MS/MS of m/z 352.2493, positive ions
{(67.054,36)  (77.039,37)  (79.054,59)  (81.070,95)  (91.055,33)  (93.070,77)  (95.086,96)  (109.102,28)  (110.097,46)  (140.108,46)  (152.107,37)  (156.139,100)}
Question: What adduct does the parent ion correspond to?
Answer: [M+H]+
Question: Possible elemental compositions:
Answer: C20H33NO4 (+3.0 ppm), C17H37NO4S (-6.6 ppm), C21H34FNS (+6.9 ppm), C13H30FN7O3 (+7.4 ppm), C16H35FN3O2P (-8.7 ppm); 17 CHNOPSFCl formulas within 10 ppm
Question: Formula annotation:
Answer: C20H33NO4
Question: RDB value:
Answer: 5
Question: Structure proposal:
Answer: CCOC(=O)C1CCC(CC(=O)N2CCC3(CCOCC3)CC2)CC1
Question: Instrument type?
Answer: Bruker timsTOF Pro 2
Question: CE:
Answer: 60 eV
Question: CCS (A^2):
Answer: 193.3
